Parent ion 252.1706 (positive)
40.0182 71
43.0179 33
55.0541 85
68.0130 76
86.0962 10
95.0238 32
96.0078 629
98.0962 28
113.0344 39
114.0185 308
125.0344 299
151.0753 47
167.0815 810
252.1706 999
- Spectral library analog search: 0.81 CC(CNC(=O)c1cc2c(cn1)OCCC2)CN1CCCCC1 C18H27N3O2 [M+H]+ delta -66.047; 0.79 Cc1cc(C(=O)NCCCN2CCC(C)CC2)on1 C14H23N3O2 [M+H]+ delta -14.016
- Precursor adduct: [M+H]+
- exact_mass_neutral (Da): 251.1634
- Neutral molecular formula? C13H21N3O2
- What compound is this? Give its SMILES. CC(CNC(=O)c1cocn1)CN1CCCCC1
- Which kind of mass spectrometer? Orbitrap ID-X, MSn scans merged into one pseudo-MS2
- Collision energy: stepped or merged NCE 20/30/40/60
